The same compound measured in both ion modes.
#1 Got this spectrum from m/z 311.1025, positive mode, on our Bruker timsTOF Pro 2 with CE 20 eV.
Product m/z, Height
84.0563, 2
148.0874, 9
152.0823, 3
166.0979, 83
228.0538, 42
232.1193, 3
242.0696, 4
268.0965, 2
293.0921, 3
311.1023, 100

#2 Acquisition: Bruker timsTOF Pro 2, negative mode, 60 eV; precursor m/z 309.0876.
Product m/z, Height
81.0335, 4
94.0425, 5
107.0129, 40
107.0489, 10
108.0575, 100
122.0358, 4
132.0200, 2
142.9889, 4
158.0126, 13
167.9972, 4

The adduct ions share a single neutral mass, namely 310.0952 from 311.1025 as [M+H]+, 310.0949 from 309.0876 as [M-H]-.
{"formula": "C12H15ClN6O2", "fragments": "from the [M-H]- precursor, 167.9972 C6H3ClN3O-; 158.0126 C5H5ClN3O-; 122.0358 C5H4N3O-; 108.0575 C5H6N3-; 81.0335 C5H5O-", "smiles": "COc1ncc(Cl)c(NCC2CCC(c3ncn[nH]3)O2)n1"}
